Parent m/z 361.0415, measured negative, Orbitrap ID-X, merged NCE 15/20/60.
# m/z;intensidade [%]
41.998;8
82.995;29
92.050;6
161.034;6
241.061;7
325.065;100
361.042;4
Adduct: [M+Cl]-
Neutral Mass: 326.0725
Formula: C17H14N2O3S
Precursor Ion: C17H14ClN2O3S-
Fragments: 325.065 C17H13N2O3S-, 241.061 C13H9N2O3-, 82.995 C4H3S-, 41.998 CNO-
Diagnostic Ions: 41.998 = cyanate
Smiles: O=C(NCc1ccco1)c1cccc(NC(=O)c2cccs2)c1
